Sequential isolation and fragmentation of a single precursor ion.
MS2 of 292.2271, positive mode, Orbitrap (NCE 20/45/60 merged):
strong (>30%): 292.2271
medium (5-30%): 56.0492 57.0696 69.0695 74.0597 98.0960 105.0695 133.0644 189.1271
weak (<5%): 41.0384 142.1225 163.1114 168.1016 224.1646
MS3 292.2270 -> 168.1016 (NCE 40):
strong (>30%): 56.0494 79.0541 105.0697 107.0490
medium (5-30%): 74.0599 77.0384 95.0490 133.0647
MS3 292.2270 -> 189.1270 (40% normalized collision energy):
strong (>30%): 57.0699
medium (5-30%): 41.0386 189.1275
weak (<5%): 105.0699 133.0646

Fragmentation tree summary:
C18H30NO2+ -(C9H16)-> C9H14NO2+
C18H30NO2+ -(C5H13NO)-> C13H17O+
Which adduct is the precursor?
[M+H]+
What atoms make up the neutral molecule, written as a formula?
C18H29NO2
SMILES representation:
CC(C)(C)c1ccc(OCC(O)CNC2CCCC2)cc1
